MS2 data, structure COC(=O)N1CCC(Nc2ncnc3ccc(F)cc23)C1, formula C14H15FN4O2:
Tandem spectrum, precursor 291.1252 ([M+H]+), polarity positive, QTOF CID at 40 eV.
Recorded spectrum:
strong (>30%): 164.0628 [C8H7FN3+] 188.0630 [C10H7FN3+] 259.1001 [C13H12FN4O+]
medium (5-30%): 147.0361 [C8H4FN2+] 163.0676 190.0420 216.0944 [C12H11FN3+] 231.0682 [C11H8FN4O+]
